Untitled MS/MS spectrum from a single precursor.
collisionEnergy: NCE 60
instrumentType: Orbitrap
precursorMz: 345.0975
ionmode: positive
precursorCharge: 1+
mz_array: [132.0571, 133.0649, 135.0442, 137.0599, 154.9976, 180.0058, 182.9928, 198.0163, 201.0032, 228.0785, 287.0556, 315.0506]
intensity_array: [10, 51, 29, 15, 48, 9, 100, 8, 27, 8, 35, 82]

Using [M+H]+, the arithmetic 345.0975 - 1.0073 gives 344.0902 Da for M.
Neutral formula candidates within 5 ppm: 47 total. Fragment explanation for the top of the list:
C15H16F3N2O2P +0.2 ppm, 87%
C13H13N8O2P +0.9 ppm, 87%
C18H16O7 +1.8 ppm, 100%
C16H18F2O4S +2.4 ppm, 100%
C13H17ClN4O5 +4.3 ppm, 94%
Rather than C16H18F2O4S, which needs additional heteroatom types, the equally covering C18H16O7 is selected (+1.8 ppm, RDBE 11).
Main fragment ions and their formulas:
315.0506 C16H11O7+, loss of C2H6
287.0556 C15H11O6+, loss of C3H6O
Pathway, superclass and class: Shikimates and Phenylpropanoids > Flavonoids > Flavones
Natural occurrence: Mentha x piperita, Limnophila geoffrayi and 28 more
Everything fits Nevadensin, C18H16O7, SMILES o1c(-c2ccc(OC)cc2)cc(=O)c2c(O)c(OC)c(O)c(OC)c12.
